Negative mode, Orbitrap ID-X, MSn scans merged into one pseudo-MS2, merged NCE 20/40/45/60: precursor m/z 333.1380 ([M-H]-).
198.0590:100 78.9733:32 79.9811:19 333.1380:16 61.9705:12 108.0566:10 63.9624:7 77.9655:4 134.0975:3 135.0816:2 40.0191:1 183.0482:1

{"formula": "C16H22N4O2S", "fragments": "198.0590 C9H12NO2S-; 108.0566 C5H6N3-; 79.9811 H2NO2S-; 78.9733 HNO2S-; 77.9655 NO2S-; 63.9624 O2S-; 61.9705 NOS-", "rdbe": "8", "smiles": "Cc1ccc(NCCNS(=O)(=O)c2cc(C)c(C)cc2C)nn1"}
